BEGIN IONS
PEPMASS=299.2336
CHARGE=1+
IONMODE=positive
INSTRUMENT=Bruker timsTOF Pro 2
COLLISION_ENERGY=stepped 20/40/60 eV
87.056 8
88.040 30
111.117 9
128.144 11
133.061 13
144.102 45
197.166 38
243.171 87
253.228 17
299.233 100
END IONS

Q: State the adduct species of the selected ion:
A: [M+H]+
Q: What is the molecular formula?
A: C16H30N2O3
Q: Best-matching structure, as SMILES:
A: CCC(C)N(CC(=O)O)CC(=O)NC1CCCC(C)C1C
Q: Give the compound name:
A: 2-[(butan-2-yl)({[(2,3-dimethylcyclohexyl)carbamoyl]methyl})amino]acetic acid
